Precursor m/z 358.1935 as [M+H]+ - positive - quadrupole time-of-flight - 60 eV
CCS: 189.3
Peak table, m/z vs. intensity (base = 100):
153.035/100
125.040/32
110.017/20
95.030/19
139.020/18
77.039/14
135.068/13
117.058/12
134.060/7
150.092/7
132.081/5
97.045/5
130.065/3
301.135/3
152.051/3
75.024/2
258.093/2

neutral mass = 357.1853
precursor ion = C20H25FN3O2+
fragments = 153.035 C8H6FO2+, 139.020 C7H4FO2+, 135.068 C8H9NO+, 134.060 C8H8NO+, 132.081 C9H10N+, 125.040 C7H6FO+, 97.045 C6H6F+, 95.030 C6H4F+
formula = C20H24FN3O2
rdbe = 10
groups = amide; methoxy; tertiary amine; aniline nitrogen; benzene ring; piperazine; aryl fluoride
smiles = COc1cccc(C(=O)Nc2cc(C)cc(N3CCN(C)CC3)c2)c1F
